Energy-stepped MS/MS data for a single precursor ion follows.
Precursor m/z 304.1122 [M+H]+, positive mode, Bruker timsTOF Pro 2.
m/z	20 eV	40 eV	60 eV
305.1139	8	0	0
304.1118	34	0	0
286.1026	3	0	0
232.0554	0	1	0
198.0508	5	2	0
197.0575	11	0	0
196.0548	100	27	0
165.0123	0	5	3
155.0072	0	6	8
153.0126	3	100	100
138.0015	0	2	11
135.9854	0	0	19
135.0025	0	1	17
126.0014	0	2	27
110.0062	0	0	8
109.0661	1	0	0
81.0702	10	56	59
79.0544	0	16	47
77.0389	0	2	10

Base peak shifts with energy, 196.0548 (C8H10N3OS+) first, then 153.0126 (C6H5N2OS+) at the top of the ramp.
Fragments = 196.0548 C8H10N3OS+; 153.0126 C6H5N2OS+; 135.9854 C6H2NOS+; 135.0025 C6H3N2S+; 81.0702 C6H9+; 79.0544 C6H7+; 77.0389 C6H5+
Formula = C15H17N3O2S
Smiles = CN(Cc1nc2ccsc2c(=O)[nH]1)C(=O)C1CC=CCC1
